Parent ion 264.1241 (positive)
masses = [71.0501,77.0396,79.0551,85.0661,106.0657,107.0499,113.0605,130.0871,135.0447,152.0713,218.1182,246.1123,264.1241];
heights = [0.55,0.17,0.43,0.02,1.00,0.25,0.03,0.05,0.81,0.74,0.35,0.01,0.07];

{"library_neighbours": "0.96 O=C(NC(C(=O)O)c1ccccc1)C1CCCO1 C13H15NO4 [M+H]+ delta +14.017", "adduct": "[M+H]+", "formula": "C14H17NO4", "fragments": "152.0713 C8H10NO2+; 135.0447 C8H7O2+; 106.0657 C7H8N+; 79.0551 C6H7+; 71.0501 C4H7O+", "diagnostic_ions": "77.0396 = phenyl", "smiles": "O=C(CC1CCCO1)NC(C(=O)O)c1ccccc1", "instrument": "Bruker timsTOF Pro 2", "collision_energy": "stepped 20/40/60 eV"}
